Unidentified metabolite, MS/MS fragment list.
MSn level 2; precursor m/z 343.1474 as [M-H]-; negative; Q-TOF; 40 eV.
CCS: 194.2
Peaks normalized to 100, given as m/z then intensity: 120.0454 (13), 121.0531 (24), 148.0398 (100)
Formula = C19H21FN2O3
Smiles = CC(=O)NC(C)C(=O)Nc1ccc(OCc2cccc(F)c2)cc1C
